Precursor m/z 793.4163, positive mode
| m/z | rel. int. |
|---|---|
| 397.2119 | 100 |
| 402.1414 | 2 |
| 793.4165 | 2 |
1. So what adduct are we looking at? [2M+H]+
2. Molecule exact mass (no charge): 396.2049
3. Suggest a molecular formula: C23H28N2O4
4. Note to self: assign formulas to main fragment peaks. 397.2119 C23H29N2O4+
5. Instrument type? Bruker timsTOF Pro 2
6. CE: 20 eV
7. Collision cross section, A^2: 282.7
